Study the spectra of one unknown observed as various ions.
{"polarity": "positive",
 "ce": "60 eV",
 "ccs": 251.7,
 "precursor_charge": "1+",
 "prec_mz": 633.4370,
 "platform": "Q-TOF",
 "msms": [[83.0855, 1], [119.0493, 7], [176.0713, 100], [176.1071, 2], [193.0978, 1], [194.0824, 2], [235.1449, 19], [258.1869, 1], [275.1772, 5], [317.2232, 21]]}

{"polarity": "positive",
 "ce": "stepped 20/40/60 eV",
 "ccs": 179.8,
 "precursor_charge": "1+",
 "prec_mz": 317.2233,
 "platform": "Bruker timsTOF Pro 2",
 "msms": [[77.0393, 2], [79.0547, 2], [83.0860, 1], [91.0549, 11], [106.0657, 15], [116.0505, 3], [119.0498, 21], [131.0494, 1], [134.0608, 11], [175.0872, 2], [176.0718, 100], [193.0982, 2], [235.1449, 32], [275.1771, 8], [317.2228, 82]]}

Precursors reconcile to 316.2149 from 633.4370 as [2M+H]+; 316.2160 from 317.2233 as [M+H]+.
FORMULA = C19H28N2O2
FRAGMENTS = from the [2M+H]+ precursor, 317.2232 C19H29N2O2+, 275.1772 C16H23N2O2+, 235.1449 C13H19N2O2+, 176.0713 C10H10NO2+, 119.0493 C8H7O+
SMILES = CC(=O)NCc1cccc(C(=O)N(C(C)C)C2CC(C)(C)C2)c1
